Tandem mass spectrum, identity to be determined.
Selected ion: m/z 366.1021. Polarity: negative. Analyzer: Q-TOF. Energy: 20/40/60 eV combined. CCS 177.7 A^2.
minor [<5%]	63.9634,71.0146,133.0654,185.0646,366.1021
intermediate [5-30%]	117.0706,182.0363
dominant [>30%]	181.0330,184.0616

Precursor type [M-H]-; M(neutral) = 366.1021 + 1.0073 = 367.1094 Da.
Taking C17H21NO6S from the 105 candidates at 10 ppm (+1.1 ppm error, RDBE 8).
Major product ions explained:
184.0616 C8H10NO4-, loss of C9H10O2S
181.0330 C9H9O2S-, loss of C8H11NO4
117.0706 C9H9-, loss of C8H11NO6S
71.0146 C3H3O2-, loss of C14H17NO4S
Formula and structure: C17H21NO6S; O=C(O)C1COCCN1C(=O)CCS(=O)(=O)c1ccc2c(c1)CCC2
